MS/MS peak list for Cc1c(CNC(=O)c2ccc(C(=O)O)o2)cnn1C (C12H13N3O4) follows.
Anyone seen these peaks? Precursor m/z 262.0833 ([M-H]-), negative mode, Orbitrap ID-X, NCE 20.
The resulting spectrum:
<peaks>
41.998: I = 9.7 CNO-
109.017: I = 6.9 C5H3NO2-
110.024: I = 100.0 C5H4NO2-
122.072: I = 3.8 C6H8N3-
218.094: I = 44.0 C11H12N3O2-
</peaks>
